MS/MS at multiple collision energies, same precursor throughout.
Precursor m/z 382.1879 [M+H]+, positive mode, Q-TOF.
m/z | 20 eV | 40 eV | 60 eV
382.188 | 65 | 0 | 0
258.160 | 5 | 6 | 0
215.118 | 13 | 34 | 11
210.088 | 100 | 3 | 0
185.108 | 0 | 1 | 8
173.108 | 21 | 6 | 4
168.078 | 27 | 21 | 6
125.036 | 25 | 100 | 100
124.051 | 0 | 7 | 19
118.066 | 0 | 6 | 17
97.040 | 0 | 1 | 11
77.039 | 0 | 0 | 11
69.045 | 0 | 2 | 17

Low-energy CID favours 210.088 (C9H12N3O3+), whereas high-energy CID favours 125.036 (C5H5N2O2+).
- Main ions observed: 215.118 C13H15N2O+; 210.088 C9H12N3O3+; 173.108 C11H13N2+; 168.078 C7H10N3O2+; 125.036 C5H5N2O2+; 124.051 C5H6N3O+; 97.040 C4H5N2O+; 77.039 C6H5+
- Which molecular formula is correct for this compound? C20H23N5O3
- Can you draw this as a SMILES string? Cc1nn(-c2ccccc2)c(C)c1C1COCCN1C(=O)c1cn(C)c(=O)[nH]1
- Which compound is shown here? 4-[3-(3,5-dimethyl-1-phenyl-1H-pyrazol-4-yl)morpholine-4-carbonyl]-1-methyl-2,3-dihydro-1H-imidazol-2-one
